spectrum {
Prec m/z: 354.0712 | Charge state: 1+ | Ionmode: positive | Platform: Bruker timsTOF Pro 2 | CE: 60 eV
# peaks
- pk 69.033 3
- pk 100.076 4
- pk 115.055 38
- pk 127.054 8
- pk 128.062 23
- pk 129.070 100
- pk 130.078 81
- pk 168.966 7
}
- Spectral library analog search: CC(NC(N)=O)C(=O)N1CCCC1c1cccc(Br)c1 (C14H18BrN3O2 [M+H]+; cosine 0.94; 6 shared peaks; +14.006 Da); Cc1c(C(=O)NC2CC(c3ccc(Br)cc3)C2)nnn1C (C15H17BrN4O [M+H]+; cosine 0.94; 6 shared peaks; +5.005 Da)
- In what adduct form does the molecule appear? [M+H]+
- Elemental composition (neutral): C16H20BrNO3
- Calculated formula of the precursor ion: C16H21BrNO3+
- What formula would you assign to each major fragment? 168.966 C7H6Br+; 130.078 C10H10+; 129.070 C10H9+; 128.062 C10H8+; 127.054 C10H7+; 115.055 C9H7+; 100.076 C5H10NO+; 69.033 C4H5O+
- Structure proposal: CC(CC(=O)O)CC(=O)N1CCCC1c1cccc(Br)c1
